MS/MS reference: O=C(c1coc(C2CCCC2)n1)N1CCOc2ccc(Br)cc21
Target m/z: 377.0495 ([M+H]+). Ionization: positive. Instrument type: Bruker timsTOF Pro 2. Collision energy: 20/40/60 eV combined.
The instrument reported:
strong (>30%): 164.071 [C9H10NO2+] 377.050 [C17H18BrN2O3+]
medium (5-30%): 136.076 [C8H10NO+] 96.008 [C4H2NO2+] 298.132 [C17H18N2O3+] 81.070
weak (<5%): 182.082 79.054 [C6H7+]
Collision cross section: 180.7
